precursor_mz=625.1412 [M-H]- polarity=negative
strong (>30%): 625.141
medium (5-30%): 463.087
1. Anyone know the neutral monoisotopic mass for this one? 626.1483
2. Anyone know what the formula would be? C27H30O17
3. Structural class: Phenylpropanoids and polyketides > Flavonoids
4. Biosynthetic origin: Shikimates and Phenylpropanoids; Flavonoids; Flavonols
5. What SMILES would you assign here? O=c1c(OC2OC(CO)C(O)C(O)C2O)c(-c2ccc(O)cc2)oc2c(OC3OC(CO)C(O)C(O)C3O)c(O)cc(O)c12
6. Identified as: Linocinamarin
7. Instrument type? Orbitrap ID-X
8. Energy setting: NCE 20%
